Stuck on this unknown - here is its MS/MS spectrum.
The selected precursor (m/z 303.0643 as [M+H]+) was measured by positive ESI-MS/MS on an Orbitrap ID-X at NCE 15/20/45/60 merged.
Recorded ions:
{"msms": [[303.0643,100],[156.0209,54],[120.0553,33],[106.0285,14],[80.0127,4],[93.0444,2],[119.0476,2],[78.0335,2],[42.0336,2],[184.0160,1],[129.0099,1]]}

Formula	C14H11ClN4O2
Smiles	COc1ccc(NC(=O)c2ccc3nccn3n2)cc1Cl
